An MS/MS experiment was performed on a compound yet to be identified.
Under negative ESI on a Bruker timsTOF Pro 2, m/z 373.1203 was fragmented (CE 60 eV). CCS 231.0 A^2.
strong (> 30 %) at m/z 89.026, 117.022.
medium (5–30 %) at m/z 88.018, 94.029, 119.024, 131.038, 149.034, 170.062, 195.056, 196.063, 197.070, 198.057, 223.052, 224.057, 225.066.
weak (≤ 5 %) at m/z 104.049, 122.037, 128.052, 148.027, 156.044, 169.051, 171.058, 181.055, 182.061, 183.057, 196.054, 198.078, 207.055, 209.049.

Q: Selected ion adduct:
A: [M-H]-
Q: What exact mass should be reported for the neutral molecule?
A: 374.1278
Q: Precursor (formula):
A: C19H18FN2O5-
Q: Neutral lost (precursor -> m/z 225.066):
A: C6H9FO3
Q: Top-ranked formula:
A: C19H19FN2O5
Q: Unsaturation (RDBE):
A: 11
Q: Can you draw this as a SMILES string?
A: O=C(O)c1ccc(C(=O)NCc2ccnc(OC3CCOCC3)c2)c(F)c1
